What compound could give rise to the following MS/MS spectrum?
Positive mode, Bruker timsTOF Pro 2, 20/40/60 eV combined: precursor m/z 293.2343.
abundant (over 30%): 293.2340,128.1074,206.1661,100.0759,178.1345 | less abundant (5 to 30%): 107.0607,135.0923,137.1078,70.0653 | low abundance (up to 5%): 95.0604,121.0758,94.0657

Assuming [M+H]+, what neutral mass results? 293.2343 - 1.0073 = 292.2270 Da.
Mass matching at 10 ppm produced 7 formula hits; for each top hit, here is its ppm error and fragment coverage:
C13H29FN4O2 -1.5 ppm, 48%
C16H28N4O +2.4 ppm, 100%
C14H33N2O2P -3.2 ppm, 48%
C9H25FN10 +7.7 ppm, 40%
C13H32N4OS -9.1 ppm, 48%
The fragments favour C16H28N4O (+2.4 ppm; RDBE 5).
MS2 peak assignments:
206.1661 C12H20N3+, loss of morpholine (C4H9NO)
178.1345 C10H16N3+, loss of C6H13NO
137.1078 C8H13N2+, loss of C8H16N2O
135.0923 C8H11N2+, loss of C8H18N2O
128.1074 C7H14NO+, loss of C9H15N3
107.0607 C6H7N2+, loss of C10H22N2O
100.0759 C5H10NO+, loss of C11H19N3; methylene-morpholinium
Matched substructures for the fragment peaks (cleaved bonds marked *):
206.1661 *CCCN1CCC(c2ccnn2C)CC1
178.1345 *CN1CCC(c2ccnn2C)CC1
128.1074 *CCCN1CCOCC1
100.0759 *CN1CCOCC1
Answer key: 4-{3-[4-(1-methyl-1H-pyrazol-5-yl)piperidin-1-yl]propyl}morpholine (C16H28N4O); SMILES Cn1nccc1C1CCN(CCCN2CCOCC2)CC1
